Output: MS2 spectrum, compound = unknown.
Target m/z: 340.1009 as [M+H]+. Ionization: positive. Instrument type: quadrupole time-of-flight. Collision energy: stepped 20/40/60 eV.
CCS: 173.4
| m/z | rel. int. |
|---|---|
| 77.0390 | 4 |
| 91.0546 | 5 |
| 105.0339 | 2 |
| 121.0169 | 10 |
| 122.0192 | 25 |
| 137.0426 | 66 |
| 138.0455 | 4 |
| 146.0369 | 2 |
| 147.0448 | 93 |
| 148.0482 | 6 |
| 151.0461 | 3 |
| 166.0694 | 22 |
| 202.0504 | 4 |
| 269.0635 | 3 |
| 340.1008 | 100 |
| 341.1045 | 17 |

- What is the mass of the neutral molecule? 339.0929
- Propose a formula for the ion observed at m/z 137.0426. C8H9S+
- What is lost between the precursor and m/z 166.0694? C10H6O3
- Anyone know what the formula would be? C19H17NO3S
- How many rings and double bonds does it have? 12
- What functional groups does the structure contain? amide, thioether, benzene ring
- Output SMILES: c1cccc2c(=O)cc(C(=O)N(C)Cc3ccc(SC)cc3)oc12
